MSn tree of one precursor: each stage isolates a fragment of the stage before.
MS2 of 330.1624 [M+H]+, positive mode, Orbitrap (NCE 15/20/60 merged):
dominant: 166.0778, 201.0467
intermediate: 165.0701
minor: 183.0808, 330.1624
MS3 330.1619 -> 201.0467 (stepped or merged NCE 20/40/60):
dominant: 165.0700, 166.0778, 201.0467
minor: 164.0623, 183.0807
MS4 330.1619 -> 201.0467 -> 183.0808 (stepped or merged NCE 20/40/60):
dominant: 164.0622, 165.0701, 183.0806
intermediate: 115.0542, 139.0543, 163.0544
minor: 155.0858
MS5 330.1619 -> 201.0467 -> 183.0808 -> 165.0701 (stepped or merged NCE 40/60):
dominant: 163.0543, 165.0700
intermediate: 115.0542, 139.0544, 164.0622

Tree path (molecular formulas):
C20H25ClNO+ -(C7H15NO)-> C13H10Cl+
Proposed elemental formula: C20H24ClNO
Assigned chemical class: Benzene and substituted derivatives / Diphenylmethanes
What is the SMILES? Clc1ccc(C(OCCN2CCCCC2)c2ccccc2)cc1
Compound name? cloperastine
